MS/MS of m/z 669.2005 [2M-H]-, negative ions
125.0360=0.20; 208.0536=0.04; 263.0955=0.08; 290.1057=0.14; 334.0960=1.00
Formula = C16H18ClN3O3
Smiles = CC(C)C(NC(=O)c1cc(C(=O)O)nn1C)c1ccc(Cl)cc1
Instrument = Bruker timsTOF Pro 2
Collision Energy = 40 eV
Ccs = 250.3
